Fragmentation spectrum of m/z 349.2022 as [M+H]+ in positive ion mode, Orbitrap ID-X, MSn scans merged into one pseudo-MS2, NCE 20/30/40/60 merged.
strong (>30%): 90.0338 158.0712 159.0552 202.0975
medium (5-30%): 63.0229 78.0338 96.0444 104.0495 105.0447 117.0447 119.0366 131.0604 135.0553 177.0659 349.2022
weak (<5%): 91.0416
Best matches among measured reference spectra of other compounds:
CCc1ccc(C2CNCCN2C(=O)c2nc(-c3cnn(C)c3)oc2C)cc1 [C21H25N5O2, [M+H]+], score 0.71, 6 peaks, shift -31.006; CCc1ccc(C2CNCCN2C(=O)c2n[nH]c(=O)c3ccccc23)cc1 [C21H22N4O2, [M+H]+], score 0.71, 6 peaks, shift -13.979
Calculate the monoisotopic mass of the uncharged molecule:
348.1950
Which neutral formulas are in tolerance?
C21H24N4O (-0.3 ppm), C17H29FO6 (+0.3 ppm), C11H22F2N10O (+0.9 ppm), C15H29ClF4N2 (-1.8 ppm); 17 CHNOPSFCl formulas within 5 ppm
Proposed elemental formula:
C21H24N4O
Composition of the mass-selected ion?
C21H25N4O+
Major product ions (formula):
202.0975 C11H12N3O+, 159.0552 C9H7N2O+, 158.0712 C9H8N3+
Which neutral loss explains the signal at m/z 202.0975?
C10H13N
Identify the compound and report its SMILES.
CCc1ccc(C2CNCCN2C(=O)c2nc(C)n3ccccc23)cc1
Compound:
2-(4-ethylphenyl)-1-{3-methylimidazo[1,5-a]pyridine-1-carbonyl}piperazine
